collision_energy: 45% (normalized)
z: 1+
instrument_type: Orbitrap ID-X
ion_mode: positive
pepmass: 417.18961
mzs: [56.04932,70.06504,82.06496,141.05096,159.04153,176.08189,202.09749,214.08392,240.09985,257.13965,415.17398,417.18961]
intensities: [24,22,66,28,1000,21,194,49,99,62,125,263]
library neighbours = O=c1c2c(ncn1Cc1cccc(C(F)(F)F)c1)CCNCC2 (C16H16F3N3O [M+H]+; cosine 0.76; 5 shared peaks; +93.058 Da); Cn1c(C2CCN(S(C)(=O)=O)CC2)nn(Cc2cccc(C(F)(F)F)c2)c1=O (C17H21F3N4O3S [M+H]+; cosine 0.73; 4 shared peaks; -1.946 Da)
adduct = [M+H]+
candidate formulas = C22H23F3N4O (-0.2 ppm), C13H30Cl2N8O3 (+1.3 ppm), C14H27F3N6O3S (+1.4 ppm), C23H28O7 (-2.8 ppm), C18H25N8O2P (-3.5 ppm); 65 CHNOPSFCl formulas within 5 ppm
formula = C22H23F3N4O
fragments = 257.13965 C14H17N4O+, 240.09985 C13H13F3N+, 214.08392 C11H11F3N+, 202.09749 C11H12N3O+, 159.04153 C8H6F3+, 82.06496 C5H8N+
smiles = Cn1nc(C2CCN(Cc3cccc(C(F)(F)F)c3)CC2)n(-c2ccccc2)c1=O
